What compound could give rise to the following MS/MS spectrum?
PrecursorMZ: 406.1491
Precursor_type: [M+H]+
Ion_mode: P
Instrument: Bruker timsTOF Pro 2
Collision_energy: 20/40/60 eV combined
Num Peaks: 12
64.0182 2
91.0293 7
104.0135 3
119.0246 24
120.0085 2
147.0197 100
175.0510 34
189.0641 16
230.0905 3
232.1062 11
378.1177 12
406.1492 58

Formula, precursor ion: C19H19F3N5O2+
For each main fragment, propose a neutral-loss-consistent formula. 378.1177 C17H15F3N5O2+, 232.1062 C10H13F3N3+, 189.0641 C8H8F3N2+, 175.0510 C9H7N2O2+, 147.0197 C7H3N2O2+
Which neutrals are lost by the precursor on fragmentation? C2H4 (ethylene) to 378.1177
Candidate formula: C19H18F3N5O2
Q: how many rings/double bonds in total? 12
Structure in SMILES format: C1CN(C(=O)c2cnc3onc(CC)c3c2)CCN1c1cc(C(F)(F)F)ccn1
